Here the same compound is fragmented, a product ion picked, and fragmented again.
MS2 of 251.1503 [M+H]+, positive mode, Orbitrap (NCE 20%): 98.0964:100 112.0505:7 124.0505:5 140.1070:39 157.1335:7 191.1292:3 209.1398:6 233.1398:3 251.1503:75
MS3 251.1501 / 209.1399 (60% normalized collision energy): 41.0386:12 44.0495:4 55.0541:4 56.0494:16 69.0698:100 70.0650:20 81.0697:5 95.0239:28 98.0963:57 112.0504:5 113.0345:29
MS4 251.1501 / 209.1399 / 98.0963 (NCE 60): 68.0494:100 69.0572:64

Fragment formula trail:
C12H19N4O2+, minus C2H2O gives C10H17N4O+, minus C4H5N3O gives C6H12N+
Question: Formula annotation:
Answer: C12H18N4O2
Question: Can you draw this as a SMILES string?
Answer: C(C)(=O)N1CCC(NC(=O)c2cnc[nH]2)C(C)C1
